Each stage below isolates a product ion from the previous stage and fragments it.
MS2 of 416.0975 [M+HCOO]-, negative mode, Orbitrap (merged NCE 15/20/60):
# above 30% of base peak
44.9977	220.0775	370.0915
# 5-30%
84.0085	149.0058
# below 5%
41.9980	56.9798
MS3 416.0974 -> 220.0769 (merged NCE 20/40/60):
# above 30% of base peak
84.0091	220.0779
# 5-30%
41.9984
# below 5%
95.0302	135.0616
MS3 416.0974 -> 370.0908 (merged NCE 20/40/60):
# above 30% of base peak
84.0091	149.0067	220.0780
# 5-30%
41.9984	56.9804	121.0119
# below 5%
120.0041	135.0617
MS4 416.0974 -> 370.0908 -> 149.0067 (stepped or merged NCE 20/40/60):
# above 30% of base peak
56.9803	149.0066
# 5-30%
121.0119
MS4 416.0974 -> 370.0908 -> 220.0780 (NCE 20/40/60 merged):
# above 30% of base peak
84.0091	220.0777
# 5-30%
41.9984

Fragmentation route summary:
C21H19FNO5S- -(CH2O2)-> C20H17FNO3S- -(C12H12FNO2)-> C8H5OS-
C21H19FNO5S- -(CH2O2)-> C20H17FNO3S- -(C8H6OS)-> C12H11FNO2-
{"formula": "C20H18FNO3S", "smiles": "O=C(NCC(O)c1ccc(-c2ccco2)s1)C1(c2ccc(F)cc2)CC1"}
